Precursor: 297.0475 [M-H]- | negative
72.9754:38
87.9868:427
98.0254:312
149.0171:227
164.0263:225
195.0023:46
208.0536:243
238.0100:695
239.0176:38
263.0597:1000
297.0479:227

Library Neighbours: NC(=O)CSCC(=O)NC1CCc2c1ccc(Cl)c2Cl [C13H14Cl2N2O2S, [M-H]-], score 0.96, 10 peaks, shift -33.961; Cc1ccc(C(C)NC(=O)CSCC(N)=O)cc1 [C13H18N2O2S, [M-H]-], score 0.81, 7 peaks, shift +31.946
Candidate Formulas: C13H15ClN2O2S (+1.7 ppm), C9H13F6O2P (-3.2 ppm), C11H11FN4O3S (+4.0 ppm), C8H15FN4O3S2 (-7.3 ppm), C15H13ClF2O2 (-8.2 ppm); 64 CHNOPSFCl formulas within 10 ppm
Formula: C13H15ClN2O2S
Precursor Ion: C13H14ClN2O2S-
Fragments: 238.0100 C11H9ClNOS-; 208.0536 C11H11ClNO-; 87.9868 C2H2NOS-
Smiles: C1Cc2cc(Cl)ccc2C1NC(=O)CSCC(N)=O
Instrument: Bruker timsTOF Pro 2
Collision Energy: 20/40/60 eV combined
Ccs: 168.6
